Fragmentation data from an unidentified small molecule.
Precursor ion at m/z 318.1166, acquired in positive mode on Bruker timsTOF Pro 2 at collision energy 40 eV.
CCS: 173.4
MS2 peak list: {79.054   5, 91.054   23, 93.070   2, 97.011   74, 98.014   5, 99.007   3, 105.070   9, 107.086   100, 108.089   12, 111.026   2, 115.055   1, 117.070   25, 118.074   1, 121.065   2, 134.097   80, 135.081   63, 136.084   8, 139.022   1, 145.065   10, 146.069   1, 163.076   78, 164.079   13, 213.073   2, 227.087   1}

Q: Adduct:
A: [M+H]+
Q: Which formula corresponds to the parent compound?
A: C17H19NO3S
Q: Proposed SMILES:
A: Cc1ccc(C(NC(=O)CCc2cccs2)C(=O)O)cc1C
